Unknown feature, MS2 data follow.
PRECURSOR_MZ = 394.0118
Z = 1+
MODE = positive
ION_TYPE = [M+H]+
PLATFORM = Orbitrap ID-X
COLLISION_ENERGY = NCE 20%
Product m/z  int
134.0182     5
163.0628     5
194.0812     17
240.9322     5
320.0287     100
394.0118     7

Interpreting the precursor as [M+H]+ gives M = 394.0118 - 1.0073, i.e. 393.0045 Da.
Elemental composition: C17H16BrNO3S, +2.8 ppm, RDBE 10.
Consistent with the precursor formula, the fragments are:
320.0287 C15H15BrNO2+, loss of C2H2OS
240.9322 C9H6BrOS+, loss of C8H11NO2
194.0812 C10H12NO3+, loss of C7H5BrS
163.0628 C9H9NO2+, loss of C8H8BrOS
134.0182 C8H6S+, loss of C9H11BrNO3
Candidate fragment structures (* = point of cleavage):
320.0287 *C(c1cccc(Br)c1)N(*)c1ccc(OC)cc1OC
240.9322 *C(=O)CSC(*)c1cccc(Br)c1
194.0812 *CC(=O)N(*)c1ccc(OC)cc1OC
Which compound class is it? Benzenoids > Benzene and substituted derivatives > Methoxybenzenes
The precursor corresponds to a C17H16BrNO3S species with structure COc1ccc(N2C(=O)CSC2c2cccc(Br)c2)c(OC)c1.
